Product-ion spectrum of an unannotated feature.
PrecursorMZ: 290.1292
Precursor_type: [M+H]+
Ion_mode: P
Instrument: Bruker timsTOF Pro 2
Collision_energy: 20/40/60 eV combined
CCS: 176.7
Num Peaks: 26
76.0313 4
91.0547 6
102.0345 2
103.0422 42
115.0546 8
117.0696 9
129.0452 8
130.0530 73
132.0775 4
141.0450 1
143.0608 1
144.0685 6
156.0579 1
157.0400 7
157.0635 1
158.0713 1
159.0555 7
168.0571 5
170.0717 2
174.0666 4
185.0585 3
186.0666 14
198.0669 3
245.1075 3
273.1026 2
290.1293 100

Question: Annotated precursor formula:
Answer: C18H16N3O+
Question: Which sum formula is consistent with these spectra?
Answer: C18H15N3O
Question: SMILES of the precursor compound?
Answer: O=C(NC1CC1c1ccccc1)c1ccnc2ccncc12
